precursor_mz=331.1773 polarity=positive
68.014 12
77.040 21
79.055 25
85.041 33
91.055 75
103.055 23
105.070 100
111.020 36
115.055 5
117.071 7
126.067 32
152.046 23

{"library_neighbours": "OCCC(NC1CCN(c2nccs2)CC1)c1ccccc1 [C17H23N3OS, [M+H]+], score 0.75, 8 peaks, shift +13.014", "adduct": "[M+H]+", "neutral_mass": "330.1692", "formula": "C17H22N4O3", "precursor_ion": "C17H23N4O3+", "fragments": "126.067 C5H8N3O+; 91.055 C7H7+; 79.055 C6H7+", "diagnostic_ions": "91.055 = benzyl/tropylium, 77.040 = phenyl", "smiles": "COc1cc(NC(=O)NC(c2ccccc2)C(C)(C)CO)ncn1", "instrument": "Bruker timsTOF Pro 2", "collision_energy": "60 eV", "ccs": "181.4"}
